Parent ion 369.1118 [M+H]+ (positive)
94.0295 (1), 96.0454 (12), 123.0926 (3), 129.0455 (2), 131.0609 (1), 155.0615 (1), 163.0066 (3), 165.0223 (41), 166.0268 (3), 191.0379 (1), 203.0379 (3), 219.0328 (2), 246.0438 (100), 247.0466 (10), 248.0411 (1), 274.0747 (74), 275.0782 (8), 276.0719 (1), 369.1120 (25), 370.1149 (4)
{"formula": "C19H17ClN4O2", "smiles": "CCN(C(=O)C1CC(=O)N(c2ccc(C#N)c(Cl)c2)C1)c1ccncc1", "instrument": "Bruker timsTOF Pro 2", "collision_energy": "20/40/60 eV combined", "ccs": "197.4"}
